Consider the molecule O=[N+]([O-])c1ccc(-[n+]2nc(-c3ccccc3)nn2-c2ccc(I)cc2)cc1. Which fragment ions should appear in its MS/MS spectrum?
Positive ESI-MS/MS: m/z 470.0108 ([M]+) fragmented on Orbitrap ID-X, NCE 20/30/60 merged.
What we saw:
76.0306:405[C6H4+] 90.0337:484[C6H4N+] 94.0413:715 150.0300:152 202.9358:86[C6H4I+] 216.9389:296 220.9464:346 230.9419:999
